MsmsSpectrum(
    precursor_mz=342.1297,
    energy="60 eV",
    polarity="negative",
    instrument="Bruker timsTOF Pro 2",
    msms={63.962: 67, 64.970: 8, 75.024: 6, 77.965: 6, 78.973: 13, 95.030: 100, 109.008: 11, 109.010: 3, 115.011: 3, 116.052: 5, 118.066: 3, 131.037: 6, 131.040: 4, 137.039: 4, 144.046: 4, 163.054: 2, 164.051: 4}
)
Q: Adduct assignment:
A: [M-H]-
Q: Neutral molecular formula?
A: C15H22FN3O3S
Q: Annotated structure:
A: CCN(C)S(=O)(=O)NC1CCN(C(=O)c2ccccc2F)CC1
